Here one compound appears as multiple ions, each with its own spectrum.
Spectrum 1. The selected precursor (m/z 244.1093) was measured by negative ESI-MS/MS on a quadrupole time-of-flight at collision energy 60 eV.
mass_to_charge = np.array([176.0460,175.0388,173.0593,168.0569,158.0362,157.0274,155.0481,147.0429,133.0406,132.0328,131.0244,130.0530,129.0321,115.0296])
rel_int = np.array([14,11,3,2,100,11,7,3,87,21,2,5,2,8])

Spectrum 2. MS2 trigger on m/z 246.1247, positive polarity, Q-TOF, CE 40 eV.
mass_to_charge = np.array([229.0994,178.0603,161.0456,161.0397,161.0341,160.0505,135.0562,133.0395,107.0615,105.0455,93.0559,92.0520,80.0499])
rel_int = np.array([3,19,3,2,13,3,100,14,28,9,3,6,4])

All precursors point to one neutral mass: 245.1166 from 244.1093 as [M-H]-, 245.1174 from 246.1247 as [M+H]+.
Molecular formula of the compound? C13H15N3O2
What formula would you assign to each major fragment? from the [M+H]+ precursor, 161.0341 C8H5N2O2+; 135.0562 C7H7N2O+; 133.0395 C7H5N2O+; 107.0615 C6H7N2+; 105.0455 C6H5N2+
SMILES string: NC(=O)c1ccc2c(c1)[nH]c(=O)n2C1CCCC1
